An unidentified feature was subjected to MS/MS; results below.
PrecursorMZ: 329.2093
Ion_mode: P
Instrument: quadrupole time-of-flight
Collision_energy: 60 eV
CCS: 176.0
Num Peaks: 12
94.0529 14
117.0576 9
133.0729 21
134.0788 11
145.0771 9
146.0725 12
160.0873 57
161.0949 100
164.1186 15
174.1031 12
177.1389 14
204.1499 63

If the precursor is [M+H]+, then M = 329.2093 - 1.0073 = 328.2020 Da.
Mass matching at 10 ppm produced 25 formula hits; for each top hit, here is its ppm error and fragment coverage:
C14H25FN6O2 -0.8 ppm, 76%
C15H29N4O2P -2.4 ppm, 74%
C17H24N6O +2.6 ppm, 90%
C14H28N6OS -7.6 ppm, 64%
C10H29N6O4P +9.9 ppm, 69%
Assigned: C17H24N6O; ppm error +2.6; rings + double bonds 9.
Observed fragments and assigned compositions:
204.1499 C12H18N3+, loss of C5H7N3O
177.1389 C11H17N2+, loss of C6H8N4O
174.1031 C10H12N3+, loss of C7H13N3O
164.1186 C9H14N3+, loss of C8H11N3O
160.0873 C9H10N3+, loss of C8H15N3O
146.0725 C8H8N3+, loss of C9H17N3O
94.0529 C5H6N2+, loss of C12H19N4O
Candidate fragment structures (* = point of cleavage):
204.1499 *C1CCN(c2cc(CCCC)ncn2)C1
174.1031 *CCc1cc(N2CCC(*)C2)ncn1
160.0873 *Cc1cc(N2CCC(*)C2)ncn1
146.0725 *c1cc(N2CCC(*)C2)ncn1
Solution: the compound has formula C17H24N6O and SMILES CCCCc1cc(N2CCC(n3ccc(NC(C)=O)n3)C2)ncn1.
